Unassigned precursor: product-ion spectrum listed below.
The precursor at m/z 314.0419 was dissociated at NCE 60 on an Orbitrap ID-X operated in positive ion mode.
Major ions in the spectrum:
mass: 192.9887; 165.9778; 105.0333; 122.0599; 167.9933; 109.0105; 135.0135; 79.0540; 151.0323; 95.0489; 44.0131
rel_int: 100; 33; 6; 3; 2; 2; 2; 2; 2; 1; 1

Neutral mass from [M+H]+: 314.0419 - 1.0073 = 313.0346 Da.
Against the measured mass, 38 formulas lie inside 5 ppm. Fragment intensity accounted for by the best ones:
C11H8FN3O7 0.0 ppm, 96%
C9H10F3N3O4S +0.7 ppm, 100%
C15H11N3OS2 +0.9 ppm, 100%
C12H12FN3O2S2 -2.8 ppm, 100%
C8H9F2N3O8 -3.7 ppm, 96%
Tied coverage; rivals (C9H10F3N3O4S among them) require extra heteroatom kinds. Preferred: C15H11N3OS2, +0.9 ppm, RDBE 12.
Interpretation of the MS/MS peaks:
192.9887 C8H5N2S2+, loss of C7H7NO
105.0333 C7H5O+, loss of C8H7N3S2; benzoyl
The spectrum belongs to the C15H11N3OS2 compound O=C(NC(=S)Nc1nc2ccccc2s1)c1ccccc1.
